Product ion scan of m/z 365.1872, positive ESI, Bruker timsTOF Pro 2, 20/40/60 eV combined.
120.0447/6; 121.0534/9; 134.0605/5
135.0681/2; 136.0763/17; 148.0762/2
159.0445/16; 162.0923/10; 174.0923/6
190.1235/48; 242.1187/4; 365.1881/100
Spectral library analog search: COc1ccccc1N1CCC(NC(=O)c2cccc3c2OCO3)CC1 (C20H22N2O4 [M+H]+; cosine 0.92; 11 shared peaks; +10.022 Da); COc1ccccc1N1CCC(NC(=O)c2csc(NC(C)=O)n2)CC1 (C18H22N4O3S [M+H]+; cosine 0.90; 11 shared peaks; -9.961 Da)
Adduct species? [M+H]+
Which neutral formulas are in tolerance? C16H30Cl2N4O (+0.7 ppm), C22H24N2O3 (+3.4 ppm), C16H29FN2O4S (-9.0 ppm); 58 CHNOPSFCl formulas within 10 ppm
Determine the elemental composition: C22H24N2O3
Structural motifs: amide, methoxy, aniline nitrogen, benzene ring, piperidine, furan
Compound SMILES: COc1ccccc1N1CCC(NC(=O)c2oc3ccccc3c2C)CC1
What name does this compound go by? N-[1-(2-methoxyphenyl)piperidin-4-yl]-3-methyl-1-benzofuran-2-carboxamide
